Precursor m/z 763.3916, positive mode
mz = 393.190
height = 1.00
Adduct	[2M+Na]+
Formula	C20H26N4O3
Fragments	393.190 C20H26N4NaO3+
Rdbe	10
Instrument	Bruker timsTOF Pro 2
Collision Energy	20 eV
Ccs	269.9
